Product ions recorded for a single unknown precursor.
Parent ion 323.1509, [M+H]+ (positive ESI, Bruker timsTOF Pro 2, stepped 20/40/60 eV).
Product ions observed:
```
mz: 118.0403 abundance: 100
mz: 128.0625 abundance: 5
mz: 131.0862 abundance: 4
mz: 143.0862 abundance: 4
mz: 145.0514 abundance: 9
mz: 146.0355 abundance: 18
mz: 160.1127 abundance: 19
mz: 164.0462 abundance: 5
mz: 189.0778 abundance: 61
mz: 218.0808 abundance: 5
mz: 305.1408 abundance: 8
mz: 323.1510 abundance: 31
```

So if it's [M+H]+, the molecule itself is 323.1509 - 1.0073 = 322.1436 Da.
39 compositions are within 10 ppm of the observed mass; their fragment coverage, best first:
C15H19FN4O3 -1.5 ppm, 100%
C18H18N4O2 +2.0 ppm, 100%
C11H15FN10O +6.8 ppm, 98%
Candidate C18H18N4O2 preferred (+2.0 ppm, RDBE 12); candidates such as C15H19FN4O3 achieve the same coverage only with more heteroatom kinds.
My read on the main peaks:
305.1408 C18H17N4O+, loss of water (H2O)
218.0808 C10H10N4O2+, loss of C8H9
189.0778 C9H9N4O+, loss of C9H10O
160.1127 C11H14N+, loss of C7H5N3O2
146.0355 C7H4N3O+, loss of C11H15NO
145.0514 C7H5N4+, loss of C11H14O2
143.0862 C11H11+, loss of C7H8N4O2
128.0625 C10H8+, loss of C8H11N4O2
118.0403 C6H4N3+, loss of C12H15NO2
Fragment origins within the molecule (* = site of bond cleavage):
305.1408 *CCN(CC(*)c1ccccc1C)C(=O)c1ccc2nc[nH]c2n1
218.0808 *CN(CCO*)C(=O)c1ccc2nc[nH]c2n1
146.0355 *C(=O)c1ccc2nc[nH]c2n1
118.0403 *c1ccc2nc[nH]c2n1
The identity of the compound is c1ccc(C2CN(C(=O)c3ccc4nc[nH]c4n3)CCO2)c(C)c1, formula C18H18N4O2.
